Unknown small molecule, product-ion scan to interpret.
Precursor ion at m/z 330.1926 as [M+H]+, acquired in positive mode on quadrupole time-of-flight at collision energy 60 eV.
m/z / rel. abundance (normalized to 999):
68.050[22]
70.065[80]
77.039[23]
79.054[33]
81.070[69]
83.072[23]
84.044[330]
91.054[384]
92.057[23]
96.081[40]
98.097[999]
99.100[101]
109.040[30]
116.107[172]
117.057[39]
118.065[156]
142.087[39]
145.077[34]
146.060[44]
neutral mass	329.1852
precursor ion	C17H24N5O2+
formula	C17H23N5O2
rdbe	9
name	2,6-dimethyl-N-({4-[(1H-1,2,4-triazol-1-yl)methyl]phenyl}methyl)morpholine-4-carboxamide
smiles	CC1CN(C(=O)NCc2ccc(Cn3cncn3)cc2)CC(C)O1
